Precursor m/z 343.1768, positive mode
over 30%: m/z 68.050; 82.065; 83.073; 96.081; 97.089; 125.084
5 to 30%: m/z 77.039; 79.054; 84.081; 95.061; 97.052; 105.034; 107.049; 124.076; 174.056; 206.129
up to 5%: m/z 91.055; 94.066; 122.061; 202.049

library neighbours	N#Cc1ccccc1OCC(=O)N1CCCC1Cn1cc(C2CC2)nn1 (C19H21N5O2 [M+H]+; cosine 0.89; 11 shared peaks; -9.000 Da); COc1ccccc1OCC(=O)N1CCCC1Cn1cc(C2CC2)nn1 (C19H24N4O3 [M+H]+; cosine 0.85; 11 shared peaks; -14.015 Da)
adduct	[M+H]+
formula	C18H22N4O3
fragments	83.073 C5H9N+; 82.065 C5H8N+; 68.050 C4H6N+
smiles	Cc1cnn(CC2CCCN2C(=O)COc2cccc(C(N)=O)c2)c1
instrument	Bruker timsTOF Pro 2
collision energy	60 eV
ccs	173.5
